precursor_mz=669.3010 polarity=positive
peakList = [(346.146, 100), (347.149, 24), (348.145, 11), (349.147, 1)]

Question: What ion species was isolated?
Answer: [2M+Na]+
Question: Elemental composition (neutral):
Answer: C17H25NO3S
Question: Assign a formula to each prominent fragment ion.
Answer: 346.146 C17H25NNaO3S+
Question: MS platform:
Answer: Bruker timsTOF Pro 2
Question: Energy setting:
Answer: 40 eV
Question: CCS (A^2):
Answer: 256.8
